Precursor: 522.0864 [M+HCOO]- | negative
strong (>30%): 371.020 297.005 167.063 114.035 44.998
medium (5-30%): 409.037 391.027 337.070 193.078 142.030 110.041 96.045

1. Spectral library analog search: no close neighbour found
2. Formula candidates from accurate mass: C21H15F4N5O2S (-0.1 ppm), C20H22F3NO5S2 (-2.0 ppm), C26H12F5N3O (-3.9 ppm); 206 CHNOPSFCl formulas within 5 ppm
3. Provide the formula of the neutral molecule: C21H15F4N5O2S
4. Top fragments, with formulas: 193.078 C10H10FN2O-, 167.063 C8H8FN2O-, 114.035 C8H4N-
5. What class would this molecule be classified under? Azolidines / Imidazolidines
6. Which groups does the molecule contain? amide; lactam; aniline nitrogen; nitrile; benzene ring; pyridine; trifluoromethyl
7. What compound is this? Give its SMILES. CNC(=O)c1ccc(N2C(=S)N(c3cnc(C#N)c(C(F)(F)F)c3)C(=O)C23CCC3)cc1F
8. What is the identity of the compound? apalutamide
9. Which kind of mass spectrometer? Orbitrap ID-X
10. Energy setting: NCE 60
